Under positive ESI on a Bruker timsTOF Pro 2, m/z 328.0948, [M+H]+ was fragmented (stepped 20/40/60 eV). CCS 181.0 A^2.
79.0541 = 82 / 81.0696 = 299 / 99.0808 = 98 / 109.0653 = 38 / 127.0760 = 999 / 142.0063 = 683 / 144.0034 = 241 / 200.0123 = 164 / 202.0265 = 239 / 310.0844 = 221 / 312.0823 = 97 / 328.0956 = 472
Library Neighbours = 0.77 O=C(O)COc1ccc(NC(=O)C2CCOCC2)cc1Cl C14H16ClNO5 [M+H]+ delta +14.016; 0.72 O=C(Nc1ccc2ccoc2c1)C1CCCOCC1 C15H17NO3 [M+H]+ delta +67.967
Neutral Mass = 327.0874
Candidate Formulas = C15H18ClNO5 (+0.5 ppm), C17H9N7O (+2.0 ppm), C8H14F5N3O5 (+6.6 ppm), C19H18ClNS (+8.2 ppm); 68 CHNOPSFCl formulas within 10 ppm
Formula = C15H18ClNO5
Precursor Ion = C15H19ClNO5+
Neutral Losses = H2O (water) to 310.0844
Groups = carboxylic acid; amide; benzene ring; aryl chloride
Smiles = c1(Cl)cc(NC(=O)C2CCOC(C)C2)ccc1OCC(=O)O
